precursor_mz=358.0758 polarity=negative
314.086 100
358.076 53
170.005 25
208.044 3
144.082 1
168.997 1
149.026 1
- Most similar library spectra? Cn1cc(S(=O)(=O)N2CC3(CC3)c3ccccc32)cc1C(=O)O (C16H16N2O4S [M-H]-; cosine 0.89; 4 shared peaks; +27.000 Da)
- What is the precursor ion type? [M-H]-
- Formula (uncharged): C18H17NO5S
- Assign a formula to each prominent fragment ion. 314.086 C17H16NO3S-, 170.005 C7H6O3S-
- Any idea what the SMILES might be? COc1cc(C(=O)O)ccc1S(=O)(=O)N1CC2(CC2)c2ccccc21
- Identify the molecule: 4-({1',2'-dihydrospiro[cyclopropane-1,3'-indol]-1'-yl}sulfonyl)-3-methoxybenzoic acid
- MS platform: Bruker timsTOF Pro 2
- Energy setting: 20 eV
- CCS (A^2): 183.9
